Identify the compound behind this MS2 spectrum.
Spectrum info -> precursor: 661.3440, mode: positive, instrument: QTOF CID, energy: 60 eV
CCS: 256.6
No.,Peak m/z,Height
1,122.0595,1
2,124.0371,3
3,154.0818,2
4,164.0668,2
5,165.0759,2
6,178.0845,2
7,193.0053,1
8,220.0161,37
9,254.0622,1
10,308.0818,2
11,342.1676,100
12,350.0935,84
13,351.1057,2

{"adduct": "[2M+Na]+", "formula": "C18H25NO4", "smiles": "COC1CC(CO)N(C(=O)COc2ccc3c(c2)CCCC3)C1", "name": "1-[(2S,4R)-2-(hydroxymethyl)-4-methoxypyrrolidin-1-yl]-2-(5,6,7,8-tetrahydronaphthalen-2-yloxy)ethan-1-one"}
